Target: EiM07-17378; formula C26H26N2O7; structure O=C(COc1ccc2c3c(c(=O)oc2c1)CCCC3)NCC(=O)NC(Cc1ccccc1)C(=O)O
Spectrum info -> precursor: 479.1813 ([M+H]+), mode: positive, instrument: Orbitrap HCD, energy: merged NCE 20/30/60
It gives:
103.0539:6[C8H7+] 120.0806:100[C8H10N+] 166.0863:43[C9H12NO2+] 229.0857:8[C14H13O3+] 257.0806:4[C15H13O4+] 286.1074:13[C16H16NO4+] 314.1023:13[C17H16NO5+] 433.1756:5[C25H25N2O5+]
